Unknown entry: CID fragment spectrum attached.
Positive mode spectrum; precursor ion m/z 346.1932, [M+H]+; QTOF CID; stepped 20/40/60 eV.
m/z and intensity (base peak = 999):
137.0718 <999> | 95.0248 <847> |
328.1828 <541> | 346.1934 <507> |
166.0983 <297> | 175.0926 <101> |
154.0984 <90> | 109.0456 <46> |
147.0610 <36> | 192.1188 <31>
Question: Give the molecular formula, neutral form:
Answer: C19H24FN3O2
Question: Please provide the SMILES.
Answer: CC(C)n1ccc(C(=O)N2CCC(O)(Cc3cccc(F)c3)CC2)n1
